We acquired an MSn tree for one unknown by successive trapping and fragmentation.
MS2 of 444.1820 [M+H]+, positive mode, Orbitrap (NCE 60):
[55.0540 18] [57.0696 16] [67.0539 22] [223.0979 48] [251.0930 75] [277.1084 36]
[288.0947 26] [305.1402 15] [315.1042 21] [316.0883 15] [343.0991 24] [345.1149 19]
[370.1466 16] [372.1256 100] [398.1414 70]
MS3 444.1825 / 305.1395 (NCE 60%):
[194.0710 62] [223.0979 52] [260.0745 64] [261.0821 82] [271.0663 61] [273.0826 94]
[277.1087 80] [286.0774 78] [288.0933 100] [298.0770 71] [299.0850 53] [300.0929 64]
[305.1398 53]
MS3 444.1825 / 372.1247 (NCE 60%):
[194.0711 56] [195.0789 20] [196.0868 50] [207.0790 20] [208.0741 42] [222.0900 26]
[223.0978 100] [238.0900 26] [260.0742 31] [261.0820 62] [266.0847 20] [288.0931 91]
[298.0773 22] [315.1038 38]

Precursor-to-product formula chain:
C25H23FN5O2+, minus C7H6FNO gives C18H17N4O+
C25H23FN5O2+, minus CH9FO2 gives C24H14N5+
{"formula": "C25H22FN5O2", "smiles": "O=C1Cc2cc(-c3c(-c4ccc(F)cc4)nn4c(N5CCC(O)CC5)nccc34)ccc2N1"}
